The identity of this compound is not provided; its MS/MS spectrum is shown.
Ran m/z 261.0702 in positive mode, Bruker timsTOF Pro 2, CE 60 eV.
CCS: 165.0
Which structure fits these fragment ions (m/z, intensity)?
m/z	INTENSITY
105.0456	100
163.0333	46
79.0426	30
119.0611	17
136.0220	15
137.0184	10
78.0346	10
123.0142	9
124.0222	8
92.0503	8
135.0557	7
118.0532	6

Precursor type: [M+H]+. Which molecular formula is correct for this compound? C13H12N2O2S. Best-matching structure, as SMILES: C=CC(C)OC(=O)c1cnc(-c2ccncc2)s1.
